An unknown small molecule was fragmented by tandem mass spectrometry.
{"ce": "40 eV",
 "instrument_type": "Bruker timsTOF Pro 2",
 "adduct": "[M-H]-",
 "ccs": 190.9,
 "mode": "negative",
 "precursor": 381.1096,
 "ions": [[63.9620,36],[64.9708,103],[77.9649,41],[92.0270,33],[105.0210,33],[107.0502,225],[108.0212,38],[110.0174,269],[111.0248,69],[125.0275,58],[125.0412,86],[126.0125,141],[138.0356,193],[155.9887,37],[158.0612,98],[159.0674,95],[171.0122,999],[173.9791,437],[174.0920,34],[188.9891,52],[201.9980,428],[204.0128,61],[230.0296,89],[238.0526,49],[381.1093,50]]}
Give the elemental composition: C18H20F2N2O3S. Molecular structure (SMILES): COc1ccc(S(=O)(=O)NCC2CCN(c3ccc(F)cc3)C2)c(F)c1.
